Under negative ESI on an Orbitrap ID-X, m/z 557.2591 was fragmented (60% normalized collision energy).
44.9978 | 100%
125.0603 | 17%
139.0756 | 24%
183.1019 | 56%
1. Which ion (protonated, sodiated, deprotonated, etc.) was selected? [M+HCOO]-
2. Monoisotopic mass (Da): 512.2621
3. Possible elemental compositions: C26H40O10 (-2.4 ppm), C22H45ClN4O3S2 (-2.5 ppm), C17H41N10O2PS2 (+3.1 ppm); 115 CHNOPSFCl formulas within 5 ppm
4. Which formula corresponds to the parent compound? C26H40O10
5. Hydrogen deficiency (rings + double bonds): 7
6. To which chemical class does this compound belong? Lipids and lipid-like molecules > Saccharolipids
7. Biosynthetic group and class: Terpenoids / Sesquiterpenoids
8. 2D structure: CC(C)(O)C1CC=C(C(=O)OCC2OC(OC(=O)C3=CCC(C(C)(C)O)CC3)C(O)C(O)C2O)CC1
9. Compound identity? Cuniloside B
10. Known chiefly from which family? Myrtaceae
